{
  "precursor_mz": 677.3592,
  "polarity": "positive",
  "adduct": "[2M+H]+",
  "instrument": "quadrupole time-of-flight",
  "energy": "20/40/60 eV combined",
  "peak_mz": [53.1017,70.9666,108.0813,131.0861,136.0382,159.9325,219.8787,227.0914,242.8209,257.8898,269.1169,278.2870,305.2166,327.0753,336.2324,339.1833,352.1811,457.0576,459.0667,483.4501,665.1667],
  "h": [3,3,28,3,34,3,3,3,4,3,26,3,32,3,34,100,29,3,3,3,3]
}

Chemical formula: C16H26N4O2S
Fragmentation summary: 339.1833 C16H27N4O2S+; 108.0813 C7H10N+
Compound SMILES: CCc1nc(S(=O)(=O)N2CCC3CCC32CN)cn1CC1CC1
